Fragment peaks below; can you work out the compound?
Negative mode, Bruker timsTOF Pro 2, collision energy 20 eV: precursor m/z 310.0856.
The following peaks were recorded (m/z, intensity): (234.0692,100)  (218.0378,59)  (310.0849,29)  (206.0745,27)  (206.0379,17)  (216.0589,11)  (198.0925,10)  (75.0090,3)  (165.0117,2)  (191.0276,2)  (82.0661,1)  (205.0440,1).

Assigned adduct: [M-H]-. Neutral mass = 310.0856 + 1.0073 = 311.0929 Da.
50 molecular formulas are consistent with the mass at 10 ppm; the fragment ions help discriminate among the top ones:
C10H15F2N3O6 0.0 ppm, 100%
C15H18ClNO4 +1.4 ppm, 100%
C14H18NO5P +2.0 ppm, 100%
C13H17N3O4S -3.5 ppm, 100%
Coverage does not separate C15H18ClNO4 from C10H15F2N3O6; the formula is C15H18ClNO4 (+1.4 ppm, RDBE 7).
Subformula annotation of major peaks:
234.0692 C13H13ClNO-, loss of C2H4O3
218.0378 C12H9ClNO-, loss of C3H8O3
216.0589 C13H11ClN-, loss of C2H6O4
206.0745 C12H13ClN-, loss of C3H4O4
206.0379 C11H9ClNO-, loss of C4H8O3
198.0925 C13H12NO-, loss of C2H5ClO3
Bond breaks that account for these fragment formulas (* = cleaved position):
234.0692 *CC1(*)CCCN1C(=O)c1cccc(Cl)c1C
218.0378 *C1(*)CCCN1C(=O)c1cccc(Cl)c1C
206.0379 *CCCN(*)C(=O)c1cccc(Cl)c1C
Hence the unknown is C1CN(C(=O)c2cccc(Cl)c2C)C(COC)(C(=O)O)C1, corresponding to C15H18ClNO4.
